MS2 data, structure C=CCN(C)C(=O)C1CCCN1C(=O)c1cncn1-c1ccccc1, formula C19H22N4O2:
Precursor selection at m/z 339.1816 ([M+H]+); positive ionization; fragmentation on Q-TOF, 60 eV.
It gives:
m/z 70.0661;2 <C4H8N+>,77.0390;3 <C6H5+>,89.0393;10,104.0505;3 <C7H6N+>,116.0499;100,143.0609;20 <C9H7N2+>,144.0450;3,145.0759;3 <C9H9N2+>,146.0972;2,171.0556;63 <C10H7N2O+>.
CCS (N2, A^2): 181.1
